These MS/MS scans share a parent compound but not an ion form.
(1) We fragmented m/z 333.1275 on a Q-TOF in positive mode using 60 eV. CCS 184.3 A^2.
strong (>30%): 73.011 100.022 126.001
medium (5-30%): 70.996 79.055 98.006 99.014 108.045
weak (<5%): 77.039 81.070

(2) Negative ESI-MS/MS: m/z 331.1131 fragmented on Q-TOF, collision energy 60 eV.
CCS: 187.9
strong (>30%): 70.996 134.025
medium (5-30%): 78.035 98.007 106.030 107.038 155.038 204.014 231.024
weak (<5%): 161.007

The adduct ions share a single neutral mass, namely 332.1202 from 333.1275 as [M+H]+, 332.1204 from 331.1131 as [M-H]-.
1. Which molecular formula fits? C17H20N2O3S
2. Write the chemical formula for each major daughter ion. from the [M-H]- precursor, 231.024 C11H7N2O2S-; 134.025 C7H4NO2-; 106.030 C6H4NO-; 98.007 C4H4NS-; 78.035 C5H4N-
3. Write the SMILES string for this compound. Cc1ncsc1C(=O)Nc1ccc(OC2CCCCC2O)cc1
